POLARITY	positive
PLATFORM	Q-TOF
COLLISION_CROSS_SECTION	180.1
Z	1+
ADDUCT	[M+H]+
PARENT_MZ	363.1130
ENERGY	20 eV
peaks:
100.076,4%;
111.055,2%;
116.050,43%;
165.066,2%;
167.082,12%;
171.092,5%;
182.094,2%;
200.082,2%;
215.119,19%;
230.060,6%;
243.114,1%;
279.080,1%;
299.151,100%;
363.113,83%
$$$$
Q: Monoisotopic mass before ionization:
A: 362.1049
Q: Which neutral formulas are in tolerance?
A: C17H24Cl2O4 (+1.5 ppm), C16H18N4O4S (+2.3 ppm), C16H19ClN6S (-6.4 ppm); 115 CHNOPSFCl formulas within 10 ppm
Q: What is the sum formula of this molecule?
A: C16H18N4O4S
Q: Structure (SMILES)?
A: N(CC1CCC(c2nc(C)no2)O1)S(=O)(=O)Cc1cccc(C#N)c1
